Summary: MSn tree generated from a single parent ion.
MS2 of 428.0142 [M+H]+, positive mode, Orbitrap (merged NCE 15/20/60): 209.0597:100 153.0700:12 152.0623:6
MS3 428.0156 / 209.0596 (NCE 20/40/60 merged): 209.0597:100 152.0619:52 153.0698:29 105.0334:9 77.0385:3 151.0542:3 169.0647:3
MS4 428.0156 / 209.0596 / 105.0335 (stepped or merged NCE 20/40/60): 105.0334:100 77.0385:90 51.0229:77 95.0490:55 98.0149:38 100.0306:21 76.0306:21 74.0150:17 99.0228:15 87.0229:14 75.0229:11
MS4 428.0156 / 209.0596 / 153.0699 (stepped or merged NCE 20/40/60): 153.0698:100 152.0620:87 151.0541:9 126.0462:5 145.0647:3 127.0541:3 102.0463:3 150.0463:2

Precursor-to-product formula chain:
C20H15INO2+, minus C6H6IN gives C14H9O2+, minus C7H4O gives C7H5O+
C20H15INO2+, minus C6H6IN gives C14H9O2+, minus C2O2 gives C12H9+
Write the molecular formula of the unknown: C20H14INO2
Q: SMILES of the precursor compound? O=C1c2ccccc2C(O)(c2ccccc2)N1c1ccc(I)cc1
